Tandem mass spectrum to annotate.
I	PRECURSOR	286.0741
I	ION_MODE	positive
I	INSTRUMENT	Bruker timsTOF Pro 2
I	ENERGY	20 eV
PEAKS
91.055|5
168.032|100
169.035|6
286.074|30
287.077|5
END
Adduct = [M+H]+
Neutral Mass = 285.0669
Precursor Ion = C15H13ClN3O+
Fragments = 168.032 C7H7ClN3+, 91.055 C7H7+
Diagnostic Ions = 91.055 = benzyl/tropylium
Formula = C15H12ClN3O
Rdbe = 11
Groups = amide, benzene ring, imidazole, aryl chloride
Smiles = O=C(Cc1ccccc1)Nc1nc2c(Cl)cccc2[nH]1
